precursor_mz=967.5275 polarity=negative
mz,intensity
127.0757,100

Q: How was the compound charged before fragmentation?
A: [M+HCOO]-
Q: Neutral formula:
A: C49H78O16
Q: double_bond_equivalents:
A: 11
Q: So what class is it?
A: Lipids and lipid-like molecules > Steroids and steroid derivatives
Q: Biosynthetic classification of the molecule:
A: Terpenoids > Steroids
Q: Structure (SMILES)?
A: COC1CC(OC2C(C)OC(OC3C(C)OC(OC4CCC5(C)C(=CCC6(O)C5CC(OC(=O)C=C(C)C(C)C)C5(C)C(O)(C(C)=O)CCC65O)C4)CC3OC)CC2OC)OC(C)C1O
Q: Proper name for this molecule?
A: Qingyangshengenin B
Q: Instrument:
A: Orbitrap ID-X
Q: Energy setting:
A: NCE 15%
